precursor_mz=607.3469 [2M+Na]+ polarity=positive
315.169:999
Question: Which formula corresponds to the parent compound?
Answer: C16H24N2O3
Question: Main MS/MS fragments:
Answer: 315.169 C16H24N2NaO3+
Question: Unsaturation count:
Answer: 6
Question: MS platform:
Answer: Bruker timsTOF Pro 2
Question: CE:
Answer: 20/40/60 eV combined
Question: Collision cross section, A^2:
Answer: 257.5
